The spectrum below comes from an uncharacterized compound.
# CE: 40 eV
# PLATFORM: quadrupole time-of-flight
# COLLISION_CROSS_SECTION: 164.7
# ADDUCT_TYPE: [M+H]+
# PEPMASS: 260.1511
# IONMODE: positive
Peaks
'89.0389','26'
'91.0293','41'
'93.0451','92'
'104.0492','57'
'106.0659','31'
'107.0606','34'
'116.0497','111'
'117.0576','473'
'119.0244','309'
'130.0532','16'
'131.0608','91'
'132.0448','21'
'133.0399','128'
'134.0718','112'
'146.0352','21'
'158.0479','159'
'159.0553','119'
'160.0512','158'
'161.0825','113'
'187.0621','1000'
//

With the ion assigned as [M+H]+, the free molecule has mass 260.1511 - 1.0073 = 259.1438.
A 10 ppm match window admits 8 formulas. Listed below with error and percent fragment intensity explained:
C13H17N5O +2.0 ppm, 97%
C10H18FN5O2 -2.4 ppm, 26%
C13H25NS2 +3.8 ppm, 32%
C11H22N3O2P -4.4 ppm, 11%
Alternative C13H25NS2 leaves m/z 119.0244 unexplained; C13H17N5O annotates it as C6H3N2O+.
Most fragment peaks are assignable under C13H17N5O, so it is kept (+2.0 ppm, RDBE 8).
Peak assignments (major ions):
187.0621 C9H7N4O+, loss of C4H11N
161.0825 C8H9N4+, loss of C5H9NO
159.0553 C9H7N2O+, loss of C4H11N3
134.0718 C7H8N3+, loss of C6H10N2O
133.0399 C7H5N2O+, loss of C6H13N3
119.0244 C6H3N2O+, loss of C7H15N3
93.0451 C5H5N2+, loss of C8H13N3O
91.0293 C5H3N2+, loss of C8H15N3O
Structural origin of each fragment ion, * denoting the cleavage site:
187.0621 *C(=O)Nc1ccc(-n2cccn2)nc1
161.0825 *Nc1ccc(-n2cccn2)nc1
119.0244 *C(=O)Nc1ccc(*)nc1
93.0451 *Nc1ccc(*)nc1
Name: 3-(2-methylpropyl)-1-[6-(1H-pyrazol-1-yl)pyridin-3-yl]urea; Formula: C13H17N5O; SMILES: N(C(=O)NCC(C)C)c1ccc(-n2cccn2)nc1
